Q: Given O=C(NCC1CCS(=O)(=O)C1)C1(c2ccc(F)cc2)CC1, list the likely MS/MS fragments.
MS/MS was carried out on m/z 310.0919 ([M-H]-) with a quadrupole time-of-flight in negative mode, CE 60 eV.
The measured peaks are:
63.962(1.00) / 95.028(0.11) / 64.971(0.08) / 183.010(0.08)
